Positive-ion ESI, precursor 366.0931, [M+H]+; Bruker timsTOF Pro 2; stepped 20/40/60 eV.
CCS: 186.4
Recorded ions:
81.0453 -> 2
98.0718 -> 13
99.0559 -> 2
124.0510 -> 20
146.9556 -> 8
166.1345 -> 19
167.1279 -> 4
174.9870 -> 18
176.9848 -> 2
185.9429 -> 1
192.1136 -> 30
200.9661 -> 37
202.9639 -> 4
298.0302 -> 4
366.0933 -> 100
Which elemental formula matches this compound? C15H20BrN5O. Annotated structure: CCc1n[nH]c(C(=O)Nc2cc(C3CCCC3)nn2C)c1Br.
